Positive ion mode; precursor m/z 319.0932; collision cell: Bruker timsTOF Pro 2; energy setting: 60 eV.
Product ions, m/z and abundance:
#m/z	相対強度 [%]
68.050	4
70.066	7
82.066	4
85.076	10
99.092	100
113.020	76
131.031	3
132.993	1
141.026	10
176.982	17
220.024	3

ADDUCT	[M+H]+
FRAGMENTS	176.982 C6H3F2O2S+; 113.020 C6H3F2+; 99.092 C5H11N2+
FORMULA	C13H16F2N2O3S
RDBE	6
SMILES	CC(=O)N1CCCN(S(=O)(=O)c2cc(F)cc(F)c2)CC1
